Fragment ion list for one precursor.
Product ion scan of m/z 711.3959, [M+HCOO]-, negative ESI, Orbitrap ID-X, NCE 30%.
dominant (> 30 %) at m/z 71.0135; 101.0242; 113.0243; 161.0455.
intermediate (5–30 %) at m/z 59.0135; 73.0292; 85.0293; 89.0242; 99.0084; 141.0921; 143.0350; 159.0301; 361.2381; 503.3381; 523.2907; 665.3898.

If [M+HCOO]- is correct, the neutral compound is 711.3959 - 44.9982 = 666.3977 Da.
Within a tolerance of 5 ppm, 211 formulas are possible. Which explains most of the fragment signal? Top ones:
C30H51FN10O6 0.0 ppm, 100%
C36H58O11 -0.3 ppm, 100%
C32H54F4N4O6 -0.4 ppm, 100%
Coverage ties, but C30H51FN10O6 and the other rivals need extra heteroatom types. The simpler C36H58O11 is right (-0.3 ppm; RDBE 8).
Observed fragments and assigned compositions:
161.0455 C6H9O5-, loss of C31H50O8
141.0921 C8H13O2-, loss of C29H46O11
113.0243 C5H5O3-, loss of C32H54O10; hexuronic-acid or hexose ring fragment
101.0242 C4H5O3-, loss of C33H54O10
71.0135 C3H3O2-, loss of C34H56O11
Structural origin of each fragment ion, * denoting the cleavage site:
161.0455 *C1OC(CO)C(O)C(O)C1O
141.0921 *C(C)(O)C(O)CC=C(C)C
101.0242 *C(O)C(O)C(*)CO
Identified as CC(C)=CCC(O)C(C)(O)C1C(O)CC2(C)C3CC=C4C(CC(O)C(OC5OC(CO)C(O)C(O)C5O)C4(C)C)C3(C)C(=O)CC12C (molecular formula C36H58O11).
